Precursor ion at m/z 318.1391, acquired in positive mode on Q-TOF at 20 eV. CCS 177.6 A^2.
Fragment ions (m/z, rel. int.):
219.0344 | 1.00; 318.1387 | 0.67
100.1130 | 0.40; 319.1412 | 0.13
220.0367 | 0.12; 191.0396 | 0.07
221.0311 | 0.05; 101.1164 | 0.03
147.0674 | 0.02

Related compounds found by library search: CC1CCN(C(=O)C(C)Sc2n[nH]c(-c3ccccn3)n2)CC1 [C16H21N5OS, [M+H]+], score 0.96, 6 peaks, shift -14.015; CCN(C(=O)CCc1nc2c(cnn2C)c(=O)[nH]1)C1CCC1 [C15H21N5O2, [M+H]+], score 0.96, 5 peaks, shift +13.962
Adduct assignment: [M+H]+
So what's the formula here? C15H19N5OS
Substructures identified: amide; thioether; pyridine; piperidine
Identify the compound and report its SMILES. CC1CCCCN1C(=O)CSc1n[nH]c(-c2ccccn2)n1
